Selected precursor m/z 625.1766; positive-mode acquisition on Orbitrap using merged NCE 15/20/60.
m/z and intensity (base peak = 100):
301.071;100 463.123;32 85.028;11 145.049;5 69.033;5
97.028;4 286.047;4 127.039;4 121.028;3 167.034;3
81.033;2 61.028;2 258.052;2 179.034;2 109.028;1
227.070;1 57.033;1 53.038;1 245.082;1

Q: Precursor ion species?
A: [M+H]+
Q: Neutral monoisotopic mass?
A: 624.1690
Q: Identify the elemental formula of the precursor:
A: C28H33O16+
Q: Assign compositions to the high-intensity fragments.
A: 463.123 C22H23O11+, 301.071 C16H13O6+, 145.049 C6H9O4+, 127.039 C6H7O3+, 121.028 C7H5O2+, 97.028 C5H5O2+, 85.028 C4H5O2+, 69.033 C4H5O+
Q: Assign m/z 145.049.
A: C6H9O4+
Q: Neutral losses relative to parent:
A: C6H10O5 (an anhydrohexose) to 463.123
Q: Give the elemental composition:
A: C28H32O16
Q: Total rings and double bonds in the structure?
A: 13
Q: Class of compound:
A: Phenylpropanoids and polyketides > Flavonoids > Flavonoid glycosides
Q: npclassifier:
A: Shikimates and Phenylpropanoids / Flavonoids
Q: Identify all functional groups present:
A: phenol, alcohol, methoxy, glycoside, benzene ring
Q: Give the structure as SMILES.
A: COc1cc(O)c2c(=O)c(OC3OC(CO)C(O)C(O)C3O)c(-c3ccc(OC4OC(CO)C(O)C(O)C4O)cc3)oc2c1
Q: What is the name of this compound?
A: Complanatuside
Q: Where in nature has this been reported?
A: Astragalus complanatus, Anthyllis onobrychoides
